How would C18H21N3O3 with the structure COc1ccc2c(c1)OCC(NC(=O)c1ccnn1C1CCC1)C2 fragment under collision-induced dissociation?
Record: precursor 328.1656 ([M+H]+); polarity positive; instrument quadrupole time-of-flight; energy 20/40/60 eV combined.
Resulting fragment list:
30-100%: 135.081 [C9H11O+]; 163.076 [C10H11O2+]; 274.119 [C14H16N3O3+]; 328.166 [C18H22N3O3+]
5-30%: 95.024 [C4H3N2O+]; 137.060 [C8H9O2+]; 217.123; 286.119 [C15H16N3O3+]
CCS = 183.2
